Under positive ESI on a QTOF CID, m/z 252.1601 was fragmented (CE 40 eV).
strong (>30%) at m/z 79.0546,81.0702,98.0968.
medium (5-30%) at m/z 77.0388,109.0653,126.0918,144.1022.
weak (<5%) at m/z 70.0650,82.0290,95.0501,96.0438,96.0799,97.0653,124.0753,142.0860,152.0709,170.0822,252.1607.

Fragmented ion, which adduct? [M+H]+
What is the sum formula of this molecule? C14H21NO3
Top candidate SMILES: CC1CCC(C(=O)O)CN1C(=O)C1CC=CCC1
